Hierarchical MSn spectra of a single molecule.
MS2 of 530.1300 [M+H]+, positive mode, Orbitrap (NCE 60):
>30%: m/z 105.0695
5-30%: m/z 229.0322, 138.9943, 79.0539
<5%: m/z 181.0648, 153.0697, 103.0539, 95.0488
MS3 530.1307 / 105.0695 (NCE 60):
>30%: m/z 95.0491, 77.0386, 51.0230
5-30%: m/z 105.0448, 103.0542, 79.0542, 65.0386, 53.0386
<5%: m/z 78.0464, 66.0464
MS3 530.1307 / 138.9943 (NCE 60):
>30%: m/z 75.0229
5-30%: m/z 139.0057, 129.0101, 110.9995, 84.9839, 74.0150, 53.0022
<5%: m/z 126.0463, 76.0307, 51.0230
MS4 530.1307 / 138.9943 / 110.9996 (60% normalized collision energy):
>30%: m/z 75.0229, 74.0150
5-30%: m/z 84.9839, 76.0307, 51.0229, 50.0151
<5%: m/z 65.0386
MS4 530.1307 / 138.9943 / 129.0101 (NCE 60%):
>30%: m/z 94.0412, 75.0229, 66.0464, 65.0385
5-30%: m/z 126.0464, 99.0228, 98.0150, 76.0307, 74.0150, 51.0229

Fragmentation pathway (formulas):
C29H25ClN3O3S+, minus C21H16ClN3O3S gives C8H9+
C29H25ClN3O3S+, minus C22H21N3O2S gives C7H4ClO+, minus CO gives C6H4Cl+
FORMULA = C29H24ClN3O3S
SMILES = Cc1ccc(CN(Cc2ccc(-c3ccccc3S(=O)(=O)NC#N)cc2)C(=O)c2ccccc2Cl)cc1
